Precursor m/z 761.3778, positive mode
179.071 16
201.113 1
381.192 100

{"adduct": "[2M+H]+", "formula": "C21H24N4O3", "precursor_ion": "C42H49N8O6+", "fragments": "381.192 C21H25N4O3+, 179.071 C10H11O3+", "smiles": "COc1cc(C(=O)N2CCC(c3nnc4ccccn34)CC2)cc(OC)c1C", "name": "1-(3,5-dimethoxy-4-methylbenzoyl)-4-{[1,2,4]triazolo[4,3-a]pyridin-3-yl}piperidine", "instrument": "Bruker timsTOF Pro 2", "collision_energy": "40 eV", "ccs": "275.5"}
